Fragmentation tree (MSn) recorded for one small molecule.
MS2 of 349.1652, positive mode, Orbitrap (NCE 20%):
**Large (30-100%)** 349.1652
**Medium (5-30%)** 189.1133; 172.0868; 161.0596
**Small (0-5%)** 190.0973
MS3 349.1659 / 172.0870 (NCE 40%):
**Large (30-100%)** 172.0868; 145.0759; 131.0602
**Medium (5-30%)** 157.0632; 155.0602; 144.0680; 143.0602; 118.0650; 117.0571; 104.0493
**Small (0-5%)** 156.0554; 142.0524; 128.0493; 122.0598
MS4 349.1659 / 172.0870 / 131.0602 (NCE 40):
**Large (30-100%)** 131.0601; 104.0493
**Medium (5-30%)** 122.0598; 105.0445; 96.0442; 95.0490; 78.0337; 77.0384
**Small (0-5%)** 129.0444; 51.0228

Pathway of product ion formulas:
C20H21N4O2+, minus C10H11NO2 gives C10H10N3+, minus C2H3N gives C8H7N2+
adduct	[M+H]+
formula	C20H20N4O2
smiles	Cn1cc(-c2ncccc2CNC(=O)CCC(=O)c2ccccc2)cn1
